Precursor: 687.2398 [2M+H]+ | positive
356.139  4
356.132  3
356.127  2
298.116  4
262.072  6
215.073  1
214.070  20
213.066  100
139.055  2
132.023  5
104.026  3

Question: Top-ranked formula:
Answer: C17H17N3O5
Question: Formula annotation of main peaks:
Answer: 213.066 C12H9N2O2+
Question: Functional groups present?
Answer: carboxylic acid, amide, benzene ring, morpholine
Question: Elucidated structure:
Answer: O=C(O)C1CN(C(=O)c2ccc(-c3nc(C4CC4)no3)cc2)CCO1
Question: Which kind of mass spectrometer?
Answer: Bruker timsTOF Pro 2
Question: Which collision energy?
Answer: 60 eV
Question: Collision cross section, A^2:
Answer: 253.8
